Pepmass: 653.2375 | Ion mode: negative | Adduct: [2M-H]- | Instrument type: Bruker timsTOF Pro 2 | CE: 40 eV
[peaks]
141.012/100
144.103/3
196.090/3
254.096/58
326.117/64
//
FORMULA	C16H22ClNO4
FRAGMENTS	326.117 C16H21ClNO4-; 254.096 C13H17ClNO2-; 196.090 C11H15ClN-; 144.103 C7H14NO2-; 141.012 C7H6ClO-
SMILES	Cc1c(Cl)cccc1OCC(=O)N(CCC(=O)O)CC(C)C
